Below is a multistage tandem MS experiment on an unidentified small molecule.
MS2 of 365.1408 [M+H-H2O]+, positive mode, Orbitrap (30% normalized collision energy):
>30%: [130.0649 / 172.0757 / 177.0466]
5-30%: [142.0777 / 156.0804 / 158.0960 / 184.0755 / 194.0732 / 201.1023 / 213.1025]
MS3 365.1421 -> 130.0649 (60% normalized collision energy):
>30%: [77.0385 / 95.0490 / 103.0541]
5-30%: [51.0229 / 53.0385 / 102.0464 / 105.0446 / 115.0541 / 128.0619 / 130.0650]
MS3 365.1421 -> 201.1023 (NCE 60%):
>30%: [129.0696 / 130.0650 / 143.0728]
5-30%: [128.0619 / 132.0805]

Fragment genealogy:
C22H22ClN2O+ -(C13H14ClNO)-> C9H8N+
C22H22ClN2O+ -(C10H9Cl)-> C12H13N2O+
Formula	C22H23ClN2O2
Smiles	c1ccc2[nH]cc(CCC(=O)N3CCC(O)(c4ccc(Cl)cc4)CC3)c2c1
